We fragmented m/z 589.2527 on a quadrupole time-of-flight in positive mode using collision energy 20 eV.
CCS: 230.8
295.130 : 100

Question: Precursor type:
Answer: [2M+H]+
Question: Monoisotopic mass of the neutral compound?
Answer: 294.1229
Question: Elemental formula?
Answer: C15H14N6O
Question: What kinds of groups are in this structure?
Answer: amide, benzene ring, pyrazole
Question: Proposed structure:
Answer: O=C(c1cc[nH]n1)N1CC(n2cc(-c3ccccc3)nn2)C1
Question: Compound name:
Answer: 4-phenyl-1-[1-(1H-pyrazole-3-carbonyl)azetidin-3-yl]-1H-1,2,3-triazole
